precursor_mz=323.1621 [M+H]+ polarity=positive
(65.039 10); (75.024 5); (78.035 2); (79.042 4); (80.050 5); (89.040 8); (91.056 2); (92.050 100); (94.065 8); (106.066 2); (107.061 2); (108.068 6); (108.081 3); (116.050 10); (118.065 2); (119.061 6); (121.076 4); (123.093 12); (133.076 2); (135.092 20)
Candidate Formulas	C14H27FN2OS2 (-0.2 ppm), C17H18N6O (+1.9 ppm), C16H22N2O5 (+6.1 ppm), C14H24F2N2O2S (+6.7 ppm), C8H21F3N6O4 (-8.7 ppm); 39 CHNOPSFCl formulas within 10 ppm
Formula	C17H18N6O
Groups	amide, benzene ring, pyridine
Smiles	c1c(C(=O)NCc2cccnc2N(C)C)cccc1-n1ccnn1
Name	N-{[2-(dimethylamino)pyridin-3-yl]methyl}-3-(1H-1,2,3-triazol-1-yl)benzamide
Instrument	Bruker timsTOF Pro 2
Collision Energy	60 eV
Ccs	181.6
